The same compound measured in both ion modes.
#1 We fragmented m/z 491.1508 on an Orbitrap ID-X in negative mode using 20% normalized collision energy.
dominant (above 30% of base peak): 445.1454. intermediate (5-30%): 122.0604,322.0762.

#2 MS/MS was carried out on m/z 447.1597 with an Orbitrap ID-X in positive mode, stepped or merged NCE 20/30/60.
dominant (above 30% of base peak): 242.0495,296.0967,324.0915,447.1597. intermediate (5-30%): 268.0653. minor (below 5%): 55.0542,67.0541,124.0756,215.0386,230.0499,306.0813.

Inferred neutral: 446.1526 from 491.1508 as [M+HCOO]-, 446.1524 from 447.1597 as [M+H]+
Which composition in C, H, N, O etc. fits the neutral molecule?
C23H22N6O2S
For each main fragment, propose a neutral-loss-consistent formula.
from the [M+HCOO]- precursor, 445.1454 C23H21N6O2S-, 322.0762 C16H12N5OS-
Canonical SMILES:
COc1cccc(NC(=O)C2CCN(c3nc4ccc(-c5cncnc5)nc4s3)CC2)c1
Common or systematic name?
N-(3-METHOXYPHENYL)-1-[5-(PYRIMIDIN-5-YL)-[1,3]THIAZOLO[5,4-B]PYRIDIN-2-YL]PIPERIDINE-4-CARBOXAMIDE
